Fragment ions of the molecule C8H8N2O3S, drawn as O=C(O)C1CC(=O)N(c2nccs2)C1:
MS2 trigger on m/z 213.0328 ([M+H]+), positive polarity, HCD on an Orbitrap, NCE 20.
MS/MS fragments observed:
mz,intensity
101.017,13
113.017,9
167.028,3
195.022,14
213.033,100
